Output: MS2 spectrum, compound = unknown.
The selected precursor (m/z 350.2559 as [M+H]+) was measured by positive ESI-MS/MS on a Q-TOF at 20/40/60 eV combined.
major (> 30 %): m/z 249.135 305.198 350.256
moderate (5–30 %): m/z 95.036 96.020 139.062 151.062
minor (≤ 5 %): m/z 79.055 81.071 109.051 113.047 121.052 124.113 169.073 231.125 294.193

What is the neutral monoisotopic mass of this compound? 349.2478. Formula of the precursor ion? C18H32N5O2+. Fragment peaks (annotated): 305.198 C16H25N4O2+, 249.135 C12H17N4O2+, 96.020 C3H2N3O+. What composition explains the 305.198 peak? C16H25N4O2+. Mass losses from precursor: C2H7N (dimethylamine or ethylamine) to 305.198. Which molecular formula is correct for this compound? C18H31N5O2. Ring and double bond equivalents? 6. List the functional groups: amide; tertiary amine; morpholine. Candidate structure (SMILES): C1N(C(=O)c2ncn(C(C)(C)C)n2)C(CN(C)C)COC12CCCC2.
